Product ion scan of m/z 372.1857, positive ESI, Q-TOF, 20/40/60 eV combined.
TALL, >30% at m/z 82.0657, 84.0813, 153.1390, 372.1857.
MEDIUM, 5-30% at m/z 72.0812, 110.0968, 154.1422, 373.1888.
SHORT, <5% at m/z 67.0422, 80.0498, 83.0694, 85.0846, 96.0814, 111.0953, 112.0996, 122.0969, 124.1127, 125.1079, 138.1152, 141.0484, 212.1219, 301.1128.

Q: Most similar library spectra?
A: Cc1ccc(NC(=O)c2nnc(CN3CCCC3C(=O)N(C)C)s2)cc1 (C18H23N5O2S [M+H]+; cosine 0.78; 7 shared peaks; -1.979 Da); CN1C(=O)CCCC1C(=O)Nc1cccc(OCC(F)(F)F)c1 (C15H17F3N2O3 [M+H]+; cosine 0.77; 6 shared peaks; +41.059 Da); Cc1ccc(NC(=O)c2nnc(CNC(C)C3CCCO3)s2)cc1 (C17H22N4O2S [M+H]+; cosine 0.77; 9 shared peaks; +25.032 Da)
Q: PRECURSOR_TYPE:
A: [M+H]+
Q: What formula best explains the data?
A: C19H25N5OS
Q: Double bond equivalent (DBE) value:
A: 10
Q: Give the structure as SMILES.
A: Cc1ccc(NC(=O)c2nnc(CN3CCC(N4CCCC4)C3)s2)cc1
